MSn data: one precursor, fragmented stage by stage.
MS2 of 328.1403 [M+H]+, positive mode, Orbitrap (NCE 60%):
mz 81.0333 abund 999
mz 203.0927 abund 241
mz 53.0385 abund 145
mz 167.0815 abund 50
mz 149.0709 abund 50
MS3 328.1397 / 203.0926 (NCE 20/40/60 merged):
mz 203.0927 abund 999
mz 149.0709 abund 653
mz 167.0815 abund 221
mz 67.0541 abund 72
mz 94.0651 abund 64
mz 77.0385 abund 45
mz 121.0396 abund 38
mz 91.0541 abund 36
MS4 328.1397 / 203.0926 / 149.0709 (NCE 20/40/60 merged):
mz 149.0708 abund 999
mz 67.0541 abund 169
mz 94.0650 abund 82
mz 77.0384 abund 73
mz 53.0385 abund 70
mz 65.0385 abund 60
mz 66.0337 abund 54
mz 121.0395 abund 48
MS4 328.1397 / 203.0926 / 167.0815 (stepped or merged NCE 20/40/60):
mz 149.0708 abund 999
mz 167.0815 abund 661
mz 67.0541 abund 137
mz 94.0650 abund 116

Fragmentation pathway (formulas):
C16H18N5O3+, minus C6H7NO2 gives C10H11N4O+, minus C2H2N2 gives C8H9N2O+
Deduce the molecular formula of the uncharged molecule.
C16H17N5O3
Propose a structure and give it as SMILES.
O=C(Cn1ncn2nc3c(c2c1=O)CCCC3)NCc1ccco1
